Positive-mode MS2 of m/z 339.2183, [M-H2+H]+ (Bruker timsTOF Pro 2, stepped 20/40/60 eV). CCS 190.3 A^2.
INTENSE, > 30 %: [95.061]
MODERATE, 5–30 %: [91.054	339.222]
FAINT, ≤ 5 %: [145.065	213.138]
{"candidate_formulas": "C20H28N4O (+1.1 ppm), C17H29FN4O2 (-2.3 ppm), C12H32N6O3S (+3.0 ppm), C14H30F2N4O3 (-5.7 ppm), C20H33FOS (+9.0 ppm); 22 CHNOPSFCl formulas within 10 ppm", "formula": "C20H28N4O", "precursor_ion": "C20H27N4O+", "diagnostic_ions": "91.054 = benzyl/tropylium", "rdbe": "9", "smiles": "C1CN(Cc2cnn(C)c2)CCN(C(=O)CCc2cccc(C)c2)C1"}
